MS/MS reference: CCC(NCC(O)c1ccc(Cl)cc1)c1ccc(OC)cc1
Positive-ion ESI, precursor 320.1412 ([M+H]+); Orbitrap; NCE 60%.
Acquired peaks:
121.0644	999	C8H9O+
91.0539	133	C7H7+
149.0958	61	C10H13O+
109.0644	46	C7H9O+
93.0695	29	C7H9+
95.0488	21	C6H7O+
134.0723	21
